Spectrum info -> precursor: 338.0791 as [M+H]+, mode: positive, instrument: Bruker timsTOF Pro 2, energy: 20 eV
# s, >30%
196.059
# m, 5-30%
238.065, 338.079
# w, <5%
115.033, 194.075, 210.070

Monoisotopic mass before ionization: 337.0708. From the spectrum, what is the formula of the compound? C12H14F3N3O3S. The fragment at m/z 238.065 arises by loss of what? C2H3F3O. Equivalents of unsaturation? 6. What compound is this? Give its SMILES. C(OC(=O)N1CCCC1C(=O)N(C)c1nccs1)C(F)(F)F.
